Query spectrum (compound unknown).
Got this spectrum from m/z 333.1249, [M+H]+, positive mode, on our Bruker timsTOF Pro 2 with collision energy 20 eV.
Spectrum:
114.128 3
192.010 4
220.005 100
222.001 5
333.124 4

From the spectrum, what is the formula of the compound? C15H19F3N2OS. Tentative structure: C(=O)(CSc1ccc(C(F)(F)F)cn1)NC1CCCCCC1.
